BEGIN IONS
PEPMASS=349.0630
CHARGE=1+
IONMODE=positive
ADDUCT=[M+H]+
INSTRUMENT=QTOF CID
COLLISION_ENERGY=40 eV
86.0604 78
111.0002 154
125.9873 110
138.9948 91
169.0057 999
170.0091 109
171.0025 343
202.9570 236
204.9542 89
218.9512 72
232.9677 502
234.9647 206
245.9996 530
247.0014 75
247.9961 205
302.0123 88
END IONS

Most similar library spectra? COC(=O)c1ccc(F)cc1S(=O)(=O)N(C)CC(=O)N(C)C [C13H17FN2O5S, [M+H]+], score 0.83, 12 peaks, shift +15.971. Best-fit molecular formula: C13H17ClN2O5S. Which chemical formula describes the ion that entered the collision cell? C13H18ClN2O5S+. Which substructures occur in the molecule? ester, amide, methoxy, sulfonamide, benzene ring, aryl chloride. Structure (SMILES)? COC(=O)c1ccc(Cl)cc1S(=O)(=O)N(C)CC(=O)N(C)C.
